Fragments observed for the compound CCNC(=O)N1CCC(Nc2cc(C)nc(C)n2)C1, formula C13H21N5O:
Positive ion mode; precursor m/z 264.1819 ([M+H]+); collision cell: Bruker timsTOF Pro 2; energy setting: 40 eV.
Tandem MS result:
124.0873 : 100 C6H10N3+
219.1245 : 46 C11H15N4O+
150.0666 : 38
193.1452 : 37 C10H17N4+
176.1187 : 19 C10H14N3+
148.0879 : 15 C8H10N3+
191.0934 : 15 C9H11N4O+
163.1087 : 15
162.1030 : 13 C9H12N3+
164.1185 : 12 C9H14N3+
109.0764 : 11 C6H9N2+
147.0921 : 9 C9H11N2+
83.0610 : 8 C4H7N2+
70.0658 : 7 C4H8N+
123.0926 : 7 C7H11N2+
165.1149 : 7 C8H13N4+
136.0904 : 7
107.0608 : 6 C6H7N2+
135.0922 : 5 C8H11N2+
150.1034 : 4 C8H12N3+
CCS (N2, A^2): 167.0
